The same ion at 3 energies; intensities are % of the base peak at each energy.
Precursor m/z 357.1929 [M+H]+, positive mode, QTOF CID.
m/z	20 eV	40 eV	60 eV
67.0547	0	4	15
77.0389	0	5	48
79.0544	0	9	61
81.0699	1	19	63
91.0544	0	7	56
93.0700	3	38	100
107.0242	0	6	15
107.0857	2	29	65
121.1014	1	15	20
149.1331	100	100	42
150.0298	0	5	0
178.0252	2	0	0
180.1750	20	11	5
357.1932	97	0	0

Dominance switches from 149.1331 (C11H17+) to 93.0700 (C7H9+) across the collision energy range.
1. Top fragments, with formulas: 180.1750 C12H22N+, 149.1331 C11H17+, 121.1014 C9H13+, 107.0857 C8H11+, 107.0242 C5H3N2O+, 93.0700 C7H9+, 81.0699 C6H9+, 79.0544 C6H7+
2. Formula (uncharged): C19H24N4O3
3. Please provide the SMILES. C(=O)(Cn1c(=O)[nH]cc(C#N)c1=O)N(C)CC12CC3CC(CC(C3)C1)C2
4. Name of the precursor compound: N-[(adamantan-1-yl)methyl]-2-(5-cyano-2,6-dioxo-1,2,3,6-tetrahydropyrimidin-1-yl)-N-methylacetamide
